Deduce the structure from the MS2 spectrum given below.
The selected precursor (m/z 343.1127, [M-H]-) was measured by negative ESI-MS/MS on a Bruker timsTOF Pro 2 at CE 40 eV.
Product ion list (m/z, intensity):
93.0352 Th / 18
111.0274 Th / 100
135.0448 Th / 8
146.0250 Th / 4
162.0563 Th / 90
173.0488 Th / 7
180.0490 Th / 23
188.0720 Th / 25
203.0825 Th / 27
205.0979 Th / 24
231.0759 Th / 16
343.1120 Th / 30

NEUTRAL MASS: 344.1195
FORMULA: C18H20N2O3S
SMILES: CCc1ccc(C(=O)N2CCN(C(=O)c3cccc(O)c3)CC2)s1
